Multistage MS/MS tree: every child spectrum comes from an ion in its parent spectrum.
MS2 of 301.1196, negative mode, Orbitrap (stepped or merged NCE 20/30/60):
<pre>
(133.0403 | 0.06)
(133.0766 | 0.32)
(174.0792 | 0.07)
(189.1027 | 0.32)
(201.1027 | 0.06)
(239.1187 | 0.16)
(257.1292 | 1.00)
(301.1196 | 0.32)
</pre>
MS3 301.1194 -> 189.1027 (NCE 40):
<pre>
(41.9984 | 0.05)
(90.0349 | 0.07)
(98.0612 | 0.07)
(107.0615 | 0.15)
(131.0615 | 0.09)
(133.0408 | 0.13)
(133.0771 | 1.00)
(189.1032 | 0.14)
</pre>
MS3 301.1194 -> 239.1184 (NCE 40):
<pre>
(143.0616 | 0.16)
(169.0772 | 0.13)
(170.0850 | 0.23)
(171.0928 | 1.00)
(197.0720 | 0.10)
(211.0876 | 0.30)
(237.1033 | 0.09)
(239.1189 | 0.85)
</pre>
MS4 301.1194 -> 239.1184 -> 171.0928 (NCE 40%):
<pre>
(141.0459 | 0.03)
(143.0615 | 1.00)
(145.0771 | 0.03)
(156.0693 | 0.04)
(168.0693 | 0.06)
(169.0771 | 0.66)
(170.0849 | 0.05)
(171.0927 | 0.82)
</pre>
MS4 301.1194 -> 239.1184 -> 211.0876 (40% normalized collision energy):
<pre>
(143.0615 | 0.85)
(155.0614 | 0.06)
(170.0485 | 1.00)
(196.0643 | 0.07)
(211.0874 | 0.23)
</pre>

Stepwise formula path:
C16H17N2O4- -(C5H4O3)-> C11H13N2O-
C16H17N2O4- -(CH2O3)-> C15H15N2O- -(C4H4O)-> C11H11N2-
C16H17N2O4- -(CH2O3)-> C15H15N2O- -(C2H4)-> C13H11N2O-
Q: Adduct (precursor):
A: [M-H]-
Q: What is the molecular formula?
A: C16H18N2O4
Q: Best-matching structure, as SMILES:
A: O=C1CCCCN1c1cccc(NC(=O)C2(C(=O)O)CC2)c1
